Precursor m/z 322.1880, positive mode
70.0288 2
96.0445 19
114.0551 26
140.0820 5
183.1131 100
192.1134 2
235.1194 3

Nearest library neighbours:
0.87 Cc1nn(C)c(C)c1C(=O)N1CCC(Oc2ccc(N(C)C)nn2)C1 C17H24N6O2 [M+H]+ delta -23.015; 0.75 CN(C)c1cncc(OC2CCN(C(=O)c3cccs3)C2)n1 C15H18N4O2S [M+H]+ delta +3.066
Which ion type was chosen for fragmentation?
[M+H]+
Molecular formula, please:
C15H23N5O3
Assign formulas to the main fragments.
183.1131 C9H15N2O2+, 140.0820 C6H10N3O+, 114.0551 C5H8NO2+, 96.0445 C5H6NO+
Inferred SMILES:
C1CN(C(=O)N2CCC(Oc3ccc(N(C)C)nn3)C2)CCO1
Instrument:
Orbitrap ID-X
Energy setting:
30% (normalized)
